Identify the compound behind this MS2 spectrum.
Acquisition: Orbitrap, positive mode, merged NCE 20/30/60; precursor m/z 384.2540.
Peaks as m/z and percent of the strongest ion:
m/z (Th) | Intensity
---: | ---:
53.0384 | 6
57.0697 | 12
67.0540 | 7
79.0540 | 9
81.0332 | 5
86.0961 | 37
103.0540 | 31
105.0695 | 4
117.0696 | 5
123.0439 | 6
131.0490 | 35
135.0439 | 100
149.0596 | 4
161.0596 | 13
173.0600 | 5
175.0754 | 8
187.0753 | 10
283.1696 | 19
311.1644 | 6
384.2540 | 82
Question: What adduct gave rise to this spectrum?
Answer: [M+H]+
Question: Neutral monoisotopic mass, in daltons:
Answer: 383.2460
Question: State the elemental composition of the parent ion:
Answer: C24H34NO3+
Question: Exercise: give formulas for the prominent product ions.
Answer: 283.1696 C19H23O2+; 187.0753 C12H11O2+; 161.0596 C10H9O2+; 135.0439 C8H7O2+; 131.0490 C9H7O+; 103.0540 C8H7+; 86.0961 C5H12N+; 57.0697 C4H9+
Question: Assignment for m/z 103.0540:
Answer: C8H7+
Question: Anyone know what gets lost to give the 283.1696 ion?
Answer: C5H11NO
Question: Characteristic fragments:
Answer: 57.0697 = butyl cation
Question: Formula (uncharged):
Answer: C24H33NO3
Question: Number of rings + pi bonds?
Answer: 9
Question: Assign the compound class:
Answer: Benzodioxoles
Question: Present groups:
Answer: amide, benzene ring
Question: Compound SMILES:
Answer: CC(C)CNC(=O)C=CC=CCCCCCCC=Cc1ccc2c(c1)OCO2
Question: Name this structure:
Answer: guineensine
Question: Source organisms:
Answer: Piper longum, Piper nigrum, Piper retrofractum, among others
